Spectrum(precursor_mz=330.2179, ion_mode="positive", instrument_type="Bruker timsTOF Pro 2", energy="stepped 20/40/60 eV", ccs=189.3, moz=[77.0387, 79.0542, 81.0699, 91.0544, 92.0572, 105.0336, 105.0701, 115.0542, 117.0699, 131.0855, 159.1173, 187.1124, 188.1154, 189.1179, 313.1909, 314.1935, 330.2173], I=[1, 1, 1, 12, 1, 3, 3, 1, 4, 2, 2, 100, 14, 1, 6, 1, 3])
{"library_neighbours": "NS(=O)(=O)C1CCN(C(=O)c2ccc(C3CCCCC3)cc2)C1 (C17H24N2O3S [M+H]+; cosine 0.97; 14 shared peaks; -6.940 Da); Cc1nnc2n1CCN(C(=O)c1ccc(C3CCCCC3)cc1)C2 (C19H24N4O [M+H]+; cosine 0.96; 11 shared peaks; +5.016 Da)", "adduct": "[M+H]+", "neutral_mass": "329.2103", "formula": "C19H27N3O2", "diagnostic_ions": "105.0336 = benzoyl; 91.0544 = benzyl/tropylium", "smiles": "C1CC(NC(=O)c2ccc(C3CCCCC3)cc2)CCN1C(N)=O"}
